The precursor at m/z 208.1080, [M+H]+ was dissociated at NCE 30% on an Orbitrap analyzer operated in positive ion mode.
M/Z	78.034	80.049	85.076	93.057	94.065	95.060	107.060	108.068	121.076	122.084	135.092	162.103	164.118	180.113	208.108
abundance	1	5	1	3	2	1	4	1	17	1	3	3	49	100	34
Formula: C10H13N3O2
Smiles: O=C(O)c1cc(N2CCNCC2)ccn1
